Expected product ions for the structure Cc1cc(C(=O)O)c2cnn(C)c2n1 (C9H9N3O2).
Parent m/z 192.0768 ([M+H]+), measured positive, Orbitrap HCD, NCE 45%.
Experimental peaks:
strong (>30%): 105.0443 146.0710 164.0816 192.0767
medium (5-30%): 80.0491 92.0491 94.0647 104.0492 106.0521 107.0601 110.0598 119.0600 121.0757 133.0631 136.0755 148.0866
